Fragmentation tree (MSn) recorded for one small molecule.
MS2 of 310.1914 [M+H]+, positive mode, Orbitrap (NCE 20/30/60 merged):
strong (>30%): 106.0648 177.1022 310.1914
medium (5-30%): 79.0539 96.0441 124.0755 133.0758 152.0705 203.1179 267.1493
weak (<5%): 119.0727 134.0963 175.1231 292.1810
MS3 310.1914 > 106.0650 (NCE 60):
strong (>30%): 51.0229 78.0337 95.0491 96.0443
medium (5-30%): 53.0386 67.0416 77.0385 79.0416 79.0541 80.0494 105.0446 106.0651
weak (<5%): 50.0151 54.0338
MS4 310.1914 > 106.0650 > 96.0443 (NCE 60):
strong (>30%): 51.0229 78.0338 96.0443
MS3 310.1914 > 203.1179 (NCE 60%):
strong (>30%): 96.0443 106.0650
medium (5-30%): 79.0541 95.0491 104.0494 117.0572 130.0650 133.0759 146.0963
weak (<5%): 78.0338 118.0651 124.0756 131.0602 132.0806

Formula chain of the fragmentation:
C19H24N3O+ -(C12H16N2O)-> C7H8N+
C19H24N3O+ -(C7H9N)-> C12H15N2O+
formula: C19H23N3O
smiles: CCc1cccnc1C(=O)N1CCN(c2cccc(C)c2)CC1
